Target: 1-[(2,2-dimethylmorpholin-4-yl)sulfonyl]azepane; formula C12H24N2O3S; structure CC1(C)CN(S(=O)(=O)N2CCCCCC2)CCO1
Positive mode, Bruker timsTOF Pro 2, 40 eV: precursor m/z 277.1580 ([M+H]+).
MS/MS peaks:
m/z | 70.0655 | 80.0501 | 81.0702 | 82.0656 | 84.0812 | 94.0656 | 96.0809 | 98.0968 | 100.1124 | 114.0917 | 115.0997 | 126.1276 | 140.1444 | 162.0588
I(rel) | 10 | 2 | 3 | 3 | 100 | 10 | 10 | 72 | 15 | 14 | 14 | 9 | 12 | 14
ion | C4H8N+ | C5H6N+ | C6H9+ | C5H8N+ | C5H10N+ | C6H8N+ | C6H10N+ | C6H12N+ | C6H14N+ | C6H12NO+ | C6H13NO+ | - | - | C6H12NO2S+
CCS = 159.4
